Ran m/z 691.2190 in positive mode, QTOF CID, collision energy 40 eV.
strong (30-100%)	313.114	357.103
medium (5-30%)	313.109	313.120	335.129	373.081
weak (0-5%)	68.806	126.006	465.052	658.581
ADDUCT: [2M+Na]+
NEUTRAL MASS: 334.1140
FORMULA: C14H17F3N2O4
PRECURSOR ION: C28H34F6N4NaO8+
